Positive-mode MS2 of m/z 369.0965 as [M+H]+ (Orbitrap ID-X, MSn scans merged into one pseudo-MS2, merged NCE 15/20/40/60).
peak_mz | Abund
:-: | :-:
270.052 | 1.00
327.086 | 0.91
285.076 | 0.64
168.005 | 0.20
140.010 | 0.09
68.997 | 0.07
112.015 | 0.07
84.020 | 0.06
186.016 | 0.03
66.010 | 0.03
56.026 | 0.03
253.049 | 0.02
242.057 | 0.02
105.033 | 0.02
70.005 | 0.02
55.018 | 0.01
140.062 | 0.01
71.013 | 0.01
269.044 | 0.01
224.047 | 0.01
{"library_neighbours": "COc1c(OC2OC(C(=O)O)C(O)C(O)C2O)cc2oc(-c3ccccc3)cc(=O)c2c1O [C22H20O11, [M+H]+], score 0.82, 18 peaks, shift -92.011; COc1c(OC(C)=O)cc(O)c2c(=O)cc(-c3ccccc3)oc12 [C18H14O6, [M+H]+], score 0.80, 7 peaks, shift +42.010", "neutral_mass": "368.0896", "candidate_formulas": "C20H16O7 (-1.0 ppm), C15H25ClO4S2 (+2.6 ppm), C13H13FN6O6 (+3.2 ppm), C12H22FN4O2PS2 (-3.7 ppm), C12H14FN8O3P (-5.0 ppm); 76 CHNOPSFCl formulas within 5 ppm", "formula": "C20H16O7", "fragments": "327.086 C18H15O6+; 285.076 C16H13O5+", "class": "Phenylpropanoids and polyketides / Flavonoids", "groups": "ester; methoxy; benzene ring", "smiles": "COc1c(OC(C)=O)cc(OC(C)=O)c2c(=O)cc(-c3ccccc3)oc12", "name": "5,7-Diacetoxy-8-methoxyflavone"}
